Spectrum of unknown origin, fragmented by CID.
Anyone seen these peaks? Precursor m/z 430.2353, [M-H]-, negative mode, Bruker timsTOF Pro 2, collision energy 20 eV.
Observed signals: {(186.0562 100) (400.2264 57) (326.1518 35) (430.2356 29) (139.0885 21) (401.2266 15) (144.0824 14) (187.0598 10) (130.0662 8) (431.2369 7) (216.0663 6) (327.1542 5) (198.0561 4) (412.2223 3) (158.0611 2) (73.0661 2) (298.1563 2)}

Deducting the [M-H]- adduct from the precursor gives 430.2353 + 1.0073 = 431.2426 Da.
82 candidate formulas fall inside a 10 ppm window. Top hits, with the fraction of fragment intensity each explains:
C23H33N3O5 +1.3 ppm, 91%
C18H34ClN7O3 +3.3 ppm, 90%
C17H34N7O4P +3.7 ppm, 91%
C21H30FN7O2 -4.5 ppm, 93%
Tied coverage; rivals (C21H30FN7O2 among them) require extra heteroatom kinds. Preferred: C23H33N3O5, +1.3 ppm, RDBE 9.
Annotated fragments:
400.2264 C22H30N3O4-, loss of formaldehyde (CH2O)
326.1518 C18H20N3O3-, loss of C5H12O2
216.0663 C12H10NO3-, loss of C11H22N2O2
186.0562 C11H8NO2-, loss of C12H24N2O3
144.0824 C10H10N-, loss of C13H22N2O5
139.0885 C7H11N2O-, loss of C16H21NO4
130.0662 C9H8N-, loss of C14H24N2O5
Here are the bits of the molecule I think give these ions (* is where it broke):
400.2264 *C1c2ccccc2CCN1C(=O)C(=O)NCC1CCCCN1C(=O)OC(C)(C)C
326.1518 *C(=O)N1CCCCC1CNC(=O)C(=O)N1CCc2ccccc2C1*
216.0663 *C(=O)C(=O)N1CCc2ccccc2C1CO
186.0562 *C(=O)C(=O)N1CCc2ccccc2C1*
Result: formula C23H33N3O5, SMILES CC(C)(C)OC(=O)N1CCCCC1CNC(=O)C(=O)N1CCc2ccccc2C1CO
